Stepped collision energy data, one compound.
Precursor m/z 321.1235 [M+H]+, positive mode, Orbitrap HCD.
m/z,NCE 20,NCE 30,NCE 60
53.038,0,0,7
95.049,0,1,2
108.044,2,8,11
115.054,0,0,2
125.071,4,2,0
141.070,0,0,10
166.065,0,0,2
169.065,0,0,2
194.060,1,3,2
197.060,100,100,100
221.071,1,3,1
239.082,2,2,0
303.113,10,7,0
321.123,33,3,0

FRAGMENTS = 197.060 C13H9O2+, 108.044 C6H6NO+
FORMULA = C19H16N2O3
CLASS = Benzene and substituted derivatives / Diphenylethers
SMILES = c1cc(C=NNC(=O)c2ccccc2Oc2ccccc2)oc1C
